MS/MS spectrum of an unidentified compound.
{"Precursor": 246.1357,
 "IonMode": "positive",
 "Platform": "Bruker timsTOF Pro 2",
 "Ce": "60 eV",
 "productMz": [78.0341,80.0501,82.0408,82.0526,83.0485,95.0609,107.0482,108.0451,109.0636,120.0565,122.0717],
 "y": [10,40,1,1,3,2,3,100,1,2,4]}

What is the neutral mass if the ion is [M+H]+? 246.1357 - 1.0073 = 245.1284 Da.
Formula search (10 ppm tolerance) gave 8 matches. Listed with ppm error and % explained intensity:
C9H16FN5O2 -1.5 ppm, 100%
C12H15N5O +3.1 ppm, 100%
C10H20N3O2P -3.6 ppm, 100%
Tied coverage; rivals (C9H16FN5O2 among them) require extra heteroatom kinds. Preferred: C12H15N5O, +3.1 ppm, RDBE 8.
Which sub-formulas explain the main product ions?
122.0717 C6H8N3+, loss of C6H8N2O
108.0451 C6H6NO+, loss of C6H10N4
83.0485 C5H7O+, loss of C7H9N5
80.0501 C5H6N+, loss of C7H10N4O
78.0341 C5H4N+, loss of C7H12N4O
Fragments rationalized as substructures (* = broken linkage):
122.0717 *CCCC(*)c1ncn[nH]1
108.0451 *C(=O)c1cccn1C
80.0501 *c1cccn1C
78.0341 *c1cccn1C
Identified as 5-[(2S)-1-(1-methyl-1H-pyrrole-2-carbonyl)pyrrolidin-2-yl]-1H-1,2,4-triazole (C12H15N5O); SMILES: Cn1cccc1C(=O)N1CCCC1c1ncn[nH]1
